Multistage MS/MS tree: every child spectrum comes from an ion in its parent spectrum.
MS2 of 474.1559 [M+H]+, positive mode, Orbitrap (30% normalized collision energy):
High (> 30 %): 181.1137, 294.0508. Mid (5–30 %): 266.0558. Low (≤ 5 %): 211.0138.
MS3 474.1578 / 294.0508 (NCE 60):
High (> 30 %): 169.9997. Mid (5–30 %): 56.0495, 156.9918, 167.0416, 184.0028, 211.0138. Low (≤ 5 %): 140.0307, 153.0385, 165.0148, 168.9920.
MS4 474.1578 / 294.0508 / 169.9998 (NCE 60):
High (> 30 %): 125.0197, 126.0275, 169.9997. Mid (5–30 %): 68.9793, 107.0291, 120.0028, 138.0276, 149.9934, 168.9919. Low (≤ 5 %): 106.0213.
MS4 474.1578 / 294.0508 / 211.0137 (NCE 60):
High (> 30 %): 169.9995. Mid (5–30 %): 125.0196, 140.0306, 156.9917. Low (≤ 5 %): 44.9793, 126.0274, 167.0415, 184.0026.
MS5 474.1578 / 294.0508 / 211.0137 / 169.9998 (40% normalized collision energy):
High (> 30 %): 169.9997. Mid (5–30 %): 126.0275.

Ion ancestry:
C23H23F3N5OS+, minus C10H13FN2 gives C13H10F2N3OS+
formula: C23H22F3N5OS
smiles: CCc1nc2sc(C(c3ccc(F)c(F)c3)N3CCN(c4ccc(F)cc4)CC3)c(O)n2n1
